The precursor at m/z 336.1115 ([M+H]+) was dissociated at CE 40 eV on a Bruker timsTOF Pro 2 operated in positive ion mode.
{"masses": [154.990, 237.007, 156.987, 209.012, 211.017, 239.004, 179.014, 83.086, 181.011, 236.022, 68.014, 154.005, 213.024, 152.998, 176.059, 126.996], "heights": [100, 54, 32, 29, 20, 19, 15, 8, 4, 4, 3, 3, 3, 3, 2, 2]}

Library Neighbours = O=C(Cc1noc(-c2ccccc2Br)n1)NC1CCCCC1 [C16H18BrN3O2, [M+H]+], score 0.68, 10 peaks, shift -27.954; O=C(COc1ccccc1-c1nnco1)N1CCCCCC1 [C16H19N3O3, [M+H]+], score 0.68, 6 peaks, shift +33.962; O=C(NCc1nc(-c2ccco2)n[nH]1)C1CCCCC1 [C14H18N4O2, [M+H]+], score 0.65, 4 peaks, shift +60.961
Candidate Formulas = C11H21ClF3N3OS (-1.1 ppm), C16H18ClN3O3 (+1.7 ppm), C12H24Cl2FNO4 (-7.2 ppm), C13H18FNO8 (+7.7 ppm), C11H15F6N3O2 (-7.8 ppm); 73 CHNOPSFCl formulas within 10 ppm
Formula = C16H18ClN3O3
Precursor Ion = C16H19ClN3O3+
Fragments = 237.007 C10H6ClN2O3+; 209.012 C9H6ClN2O2+; 83.086 C6H11+
Groups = amide; phenol; benzene ring; aryl chloride
Smiles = c1(Cl)cc(-c2nc(CC(=O)NC3CCCCC3)no2)ccc1O
